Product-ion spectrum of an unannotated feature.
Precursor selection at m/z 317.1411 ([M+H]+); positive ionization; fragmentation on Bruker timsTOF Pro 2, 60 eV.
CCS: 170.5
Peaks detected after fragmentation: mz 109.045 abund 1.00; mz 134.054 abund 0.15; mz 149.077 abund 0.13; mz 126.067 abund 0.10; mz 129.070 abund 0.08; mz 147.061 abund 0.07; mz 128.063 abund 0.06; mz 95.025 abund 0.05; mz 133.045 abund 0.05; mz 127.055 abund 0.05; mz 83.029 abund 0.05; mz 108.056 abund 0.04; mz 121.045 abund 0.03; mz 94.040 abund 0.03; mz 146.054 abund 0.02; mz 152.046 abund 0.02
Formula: C16H17FN4O2
Smiles: COc1nccc(NC(=O)N2CCCC2c2ccc(F)cc2)n1
